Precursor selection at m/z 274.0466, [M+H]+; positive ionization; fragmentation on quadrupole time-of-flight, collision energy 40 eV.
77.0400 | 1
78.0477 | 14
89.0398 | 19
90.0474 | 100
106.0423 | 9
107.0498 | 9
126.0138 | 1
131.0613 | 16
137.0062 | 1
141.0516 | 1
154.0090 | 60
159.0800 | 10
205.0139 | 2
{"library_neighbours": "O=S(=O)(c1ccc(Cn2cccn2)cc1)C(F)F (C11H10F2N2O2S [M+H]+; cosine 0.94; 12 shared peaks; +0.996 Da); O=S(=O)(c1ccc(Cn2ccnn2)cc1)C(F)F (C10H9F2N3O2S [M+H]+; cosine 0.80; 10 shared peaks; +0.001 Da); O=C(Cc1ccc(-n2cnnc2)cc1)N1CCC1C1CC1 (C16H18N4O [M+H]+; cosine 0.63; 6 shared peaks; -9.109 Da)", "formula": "C10H9F2N3O2S", "groups": "sulfone; benzene ring", "smiles": "c1(S(=O)(=O)C(F)F)ccc(Cn2cncn2)cc1"}
